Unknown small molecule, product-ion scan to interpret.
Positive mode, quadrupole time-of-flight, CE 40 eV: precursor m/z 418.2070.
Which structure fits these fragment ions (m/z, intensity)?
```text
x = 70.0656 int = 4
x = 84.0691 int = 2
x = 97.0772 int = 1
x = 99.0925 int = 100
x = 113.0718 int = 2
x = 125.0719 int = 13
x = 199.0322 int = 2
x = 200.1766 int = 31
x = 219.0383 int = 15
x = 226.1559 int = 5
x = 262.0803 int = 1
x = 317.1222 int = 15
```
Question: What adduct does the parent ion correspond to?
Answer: [M+H]+
Question: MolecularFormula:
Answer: C18H26F3N5O3
Question: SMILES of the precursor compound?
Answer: C1CN(C(=O)Nc2ccc(OCC(F)(F)F)nc2)CCN1CC(=O)NC(C)CC
